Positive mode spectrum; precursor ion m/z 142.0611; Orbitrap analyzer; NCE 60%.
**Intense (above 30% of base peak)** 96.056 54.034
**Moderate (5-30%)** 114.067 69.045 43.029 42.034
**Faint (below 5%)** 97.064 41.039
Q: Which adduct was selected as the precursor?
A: [M+H]+
Q: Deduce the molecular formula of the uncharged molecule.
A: C5H7N3O2
Q: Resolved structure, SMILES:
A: c1nc(CC(=O)O)n(C)n1
